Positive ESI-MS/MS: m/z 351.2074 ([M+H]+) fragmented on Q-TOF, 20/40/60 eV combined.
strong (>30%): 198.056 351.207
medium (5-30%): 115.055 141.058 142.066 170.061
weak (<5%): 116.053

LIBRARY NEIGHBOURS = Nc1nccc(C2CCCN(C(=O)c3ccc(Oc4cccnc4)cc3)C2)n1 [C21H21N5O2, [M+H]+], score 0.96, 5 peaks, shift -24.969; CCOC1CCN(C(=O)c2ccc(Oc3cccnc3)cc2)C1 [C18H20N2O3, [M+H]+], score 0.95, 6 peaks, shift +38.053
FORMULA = C22H26N2O2
FRAGMENTS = 198.056 C12H8NO2+, 142.066 C10H8N+, 141.058 C10H7N+
RDBE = 11
SMILES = O=C(c1ccc(Oc2cccnc2)cc1)N1CCCC(C2CCC2)CC1
